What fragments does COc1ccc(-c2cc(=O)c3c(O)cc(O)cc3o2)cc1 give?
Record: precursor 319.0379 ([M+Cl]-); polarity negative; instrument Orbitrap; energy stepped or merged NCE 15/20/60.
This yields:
107.0133 3
151.0030 3 C7H3O4-
211.0390 3
239.0340 4 C14H7O4-
240.0420 5 C14H8O4-
267.0284 2 C15H7O5-
268.0367 49 C15H8O5-
283.0598 100 C16H11O5-
